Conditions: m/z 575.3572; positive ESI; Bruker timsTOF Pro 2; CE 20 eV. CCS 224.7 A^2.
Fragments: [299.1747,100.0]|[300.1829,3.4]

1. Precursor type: [2M+Na]+
2. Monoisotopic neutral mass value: 276.1838
3. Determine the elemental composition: C16H24N2O2
